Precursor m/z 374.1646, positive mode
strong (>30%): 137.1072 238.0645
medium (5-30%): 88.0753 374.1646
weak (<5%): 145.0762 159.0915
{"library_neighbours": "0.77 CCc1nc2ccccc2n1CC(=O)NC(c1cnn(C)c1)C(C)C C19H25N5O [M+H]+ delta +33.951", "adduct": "[M+H]+", "candidate_formulas": "C18H29ClNO3P (-0.1 ppm), C18H23N5O2S (+0.2 ppm), C15H21F2N5O4 (+3.1 ppm); 35 CHNOPSFCl formulas within 5 ppm", "formula": "C18H23N5O2S", "smiles": "Cn1nc2c(c1S(=O)(=O)NCCc1nn(C)c3ccccc13)CCCC2", "instrument": "Orbitrap ID-X", "collision_energy": "NCE 20%"}
